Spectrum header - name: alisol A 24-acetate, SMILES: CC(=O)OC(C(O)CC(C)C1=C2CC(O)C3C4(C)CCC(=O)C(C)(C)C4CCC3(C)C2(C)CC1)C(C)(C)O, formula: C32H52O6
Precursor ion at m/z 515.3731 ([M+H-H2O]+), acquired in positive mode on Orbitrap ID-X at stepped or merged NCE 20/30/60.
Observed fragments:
mz, relative abundance
81.0696, 0.51
93.0696, 0.50
95.0853, 0.57
97.0646, 0.51
105.0696, 0.59
107.0853, 1.00
109.1010, 0.53
119.0853, 0.64
121.1010, 0.82
123.1165, 0.35
133.1010, 0.82
145.1011, 0.58
147.1168, 0.51
151.1117, 0.68
159.1167, 0.52
201.1638, 0.39
205.1591, 0.34
219.1748, 0.55
339.2692, 0.45
515.3745, 0.37
